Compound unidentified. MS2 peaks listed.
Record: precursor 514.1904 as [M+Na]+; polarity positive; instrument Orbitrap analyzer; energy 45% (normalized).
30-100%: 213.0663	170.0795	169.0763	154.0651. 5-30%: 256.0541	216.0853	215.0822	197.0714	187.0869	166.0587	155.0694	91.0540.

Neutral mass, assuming [M+Na]+: 514.1904 - 22.9892 = 491.2012 Da.
123 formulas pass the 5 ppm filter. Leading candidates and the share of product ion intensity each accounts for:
C23H28ClF2N7O 0.0 ppm, 100%
C23H27F6N3O2 +0.9 ppm, 100%
C22H29N5O8 -0.9 ppm, 100%
C18H25F4N9O3 -1.0 ppm, 100%
C21H24F3N9O2 +1.4 ppm, 100%
Fragment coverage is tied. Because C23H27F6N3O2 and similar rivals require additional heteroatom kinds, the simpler C22H29N5O8 is chosen (-0.9 ppm; RDBE 11).
Working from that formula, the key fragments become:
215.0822 C12H11N2O2+, loss of C10H18N3NaO6
213.0663 C12H9N2O2+, loss of C10H20N3NaO6
187.0869 C11H11N2O+, loss of C11H18N3NaO7
166.0587 C5H9N3NaO2+, loss of C17H20N2O6
91.0540 C7H7+, loss of C15H22N5NaO8; benzyl/tropylium
Fragment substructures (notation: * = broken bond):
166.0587 *C(C)C(=O)NN(*)CC(N)=O
91.0540 *Cc1ccccc1
Correct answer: CCOC(=O)C=CC(=O)N(CC(N)=O)NC(=O)C(C)NC(=O)C(C)NC(=O)OCc1ccccc1 with formula C22H29N5O8
